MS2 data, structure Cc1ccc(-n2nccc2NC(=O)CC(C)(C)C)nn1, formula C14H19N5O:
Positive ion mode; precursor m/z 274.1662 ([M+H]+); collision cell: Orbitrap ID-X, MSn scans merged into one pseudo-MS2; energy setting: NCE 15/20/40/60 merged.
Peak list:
**Dominant, over 30%** 176.093 [C8H10N5+]
**Intermediate, 5 to 30%** 53.039 [C4H5+], 57.070 [C4H9+], 66.034, 80.049 [C5H6N+], 81.057 [C5H7N+], 93.045 [C5H5N2+], 109.063, 110.071, 159.066 [C8H7N4+]
**Minor, up to 5%** 41.026 [C2H3N+], 42.034 [C2H4N+], 82.052, 94.053 [C5H6N2+], 99.080 [C6H11O+], 107.060, 135.066, 274.166 [C14H20N5O+]
